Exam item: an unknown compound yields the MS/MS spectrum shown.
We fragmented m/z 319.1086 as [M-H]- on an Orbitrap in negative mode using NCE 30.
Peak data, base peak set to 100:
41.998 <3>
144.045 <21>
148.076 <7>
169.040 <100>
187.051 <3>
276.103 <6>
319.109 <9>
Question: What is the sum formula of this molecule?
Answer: C19H16N2O3
Question: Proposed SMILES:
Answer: CC1Oc2ccccc2C1NC(=O)c1c[nH]c(=O)c2ccccc12
